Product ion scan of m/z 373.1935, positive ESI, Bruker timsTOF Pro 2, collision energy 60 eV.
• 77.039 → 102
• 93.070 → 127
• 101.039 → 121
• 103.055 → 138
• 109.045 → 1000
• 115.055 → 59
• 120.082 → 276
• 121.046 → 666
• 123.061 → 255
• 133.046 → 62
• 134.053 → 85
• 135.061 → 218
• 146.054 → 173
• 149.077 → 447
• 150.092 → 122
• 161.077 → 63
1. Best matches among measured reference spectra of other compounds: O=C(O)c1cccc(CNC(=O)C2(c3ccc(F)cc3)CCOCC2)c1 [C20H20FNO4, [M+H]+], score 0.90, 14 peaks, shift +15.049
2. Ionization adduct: [M+H]+
3. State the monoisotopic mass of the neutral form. 372.1849
4. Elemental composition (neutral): C21H25FN2O3
5. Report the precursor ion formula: C21H26FN2O3+
6. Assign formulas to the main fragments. 149.077 C10H10F+; 146.054 C10H7F+; 135.061 C9H8F+; 123.061 C8H8F+; 121.046 C8H6F+; 109.045 C7H6F+; 103.055 C8H7+; 101.039 C8H5+
7. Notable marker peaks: 109.045 = fluorobenzyl
8. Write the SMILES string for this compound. COc1c(C)cnc(CNC(=O)C2(c3ccc(F)cc3)CCOCC2)c1C
